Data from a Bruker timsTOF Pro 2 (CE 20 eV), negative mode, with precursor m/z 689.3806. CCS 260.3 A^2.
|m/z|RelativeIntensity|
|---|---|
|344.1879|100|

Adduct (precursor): [2M-H]-. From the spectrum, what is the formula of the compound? C20H27NO4. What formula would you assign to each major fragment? 344.1879 C20H26NO4-.
